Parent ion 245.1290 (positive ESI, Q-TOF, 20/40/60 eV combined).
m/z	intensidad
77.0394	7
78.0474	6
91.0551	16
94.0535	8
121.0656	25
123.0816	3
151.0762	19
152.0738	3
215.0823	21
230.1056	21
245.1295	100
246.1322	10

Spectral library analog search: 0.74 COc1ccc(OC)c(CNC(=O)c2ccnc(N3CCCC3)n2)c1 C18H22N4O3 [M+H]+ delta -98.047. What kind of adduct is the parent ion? [M+H]+. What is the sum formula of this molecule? C14H16N2O2. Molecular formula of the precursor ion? C14H17N2O2+. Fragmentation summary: 230.1056 C13H14N2O2+; 215.0823 C12H11N2O2+; 151.0762 C9H11O2+; 121.0656 C8H9O+; 91.0551 C7H7+. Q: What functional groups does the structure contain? methoxy; benzene ring; pyridine. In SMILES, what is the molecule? COc1ccc(OC)c(CNc2cccnc2)c1.
